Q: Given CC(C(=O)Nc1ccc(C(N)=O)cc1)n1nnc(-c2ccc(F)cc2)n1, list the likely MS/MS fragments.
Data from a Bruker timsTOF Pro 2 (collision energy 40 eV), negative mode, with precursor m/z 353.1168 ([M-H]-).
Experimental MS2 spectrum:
msms <- data.frame(moz = c(92.050, 95.030, 107.030, 117.046, 135.037, 151.057, 161.034, 163.042),
  h = c(4, 5, 25, 2, 100, 10, 3, 43),
  label = c("C6H6N-", "C6H4F-", NA, "C7H5N2-", NA, NA, "C8H5N2O2-", "C7H4FN4-"))
CCS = 190.8
